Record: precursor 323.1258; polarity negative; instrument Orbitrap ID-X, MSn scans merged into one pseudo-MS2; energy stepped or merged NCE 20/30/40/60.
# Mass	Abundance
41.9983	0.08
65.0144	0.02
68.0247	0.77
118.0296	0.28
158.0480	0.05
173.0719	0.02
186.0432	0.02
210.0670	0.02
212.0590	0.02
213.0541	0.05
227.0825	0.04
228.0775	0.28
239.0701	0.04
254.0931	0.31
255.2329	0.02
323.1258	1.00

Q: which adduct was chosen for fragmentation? [M-H]-
Which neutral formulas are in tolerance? C16H16N6O2 (-1.2 ppm), C13H25O7P (-2.2 ppm), C11H19F3N6S (-4.1 ppm); 26 CHNOPSFCl formulas within 5 ppm
Based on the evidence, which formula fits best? C16H16N6O2
What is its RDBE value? 12
Inferred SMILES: COc1ccccc1-c1cc(C(=O)N2CC(n3nccn3)C2)[nH]n1
